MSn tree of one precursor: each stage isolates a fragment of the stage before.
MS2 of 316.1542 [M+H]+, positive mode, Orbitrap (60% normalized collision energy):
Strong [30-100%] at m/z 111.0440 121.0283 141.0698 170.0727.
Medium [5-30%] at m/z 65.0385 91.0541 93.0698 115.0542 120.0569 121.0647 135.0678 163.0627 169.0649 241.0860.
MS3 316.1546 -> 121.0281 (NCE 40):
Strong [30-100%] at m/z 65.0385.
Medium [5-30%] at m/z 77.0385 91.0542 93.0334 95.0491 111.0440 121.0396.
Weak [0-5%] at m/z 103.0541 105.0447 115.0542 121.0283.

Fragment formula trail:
C18H22NO4+ -(C11H17NO2)-> C7H5O2+
Formula	C18H21NO4
Smiles	COCCNC(=O)c1cccc(OCCOc2ccccc2)c1
